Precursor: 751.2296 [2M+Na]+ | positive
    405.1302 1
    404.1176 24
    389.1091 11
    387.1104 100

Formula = C16H20N4O4S
Rdbe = 9
Instrument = Bruker timsTOF Pro 2
Collision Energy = 40 eV
Ccs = 259.2
